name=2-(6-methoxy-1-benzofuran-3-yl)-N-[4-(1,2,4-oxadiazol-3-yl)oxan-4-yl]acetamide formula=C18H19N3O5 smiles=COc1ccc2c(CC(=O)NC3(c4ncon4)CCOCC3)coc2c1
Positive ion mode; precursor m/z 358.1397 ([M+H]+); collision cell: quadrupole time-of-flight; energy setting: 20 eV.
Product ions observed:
- large, 30-100%: 123.0560 [C6H7N2O+], 153.0668 [C7H9N2O2+], 161.0606 [C10H9O2+], 170.0933 [C7H12N3O2+], 189.0557 [C11H9O3+], 206.0819 [C11H12NO3+], 358.1400 [C18H20N3O5+]
- medium, 5-30%: 218.0822 [C12H12NO3+]
CCS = 177.9
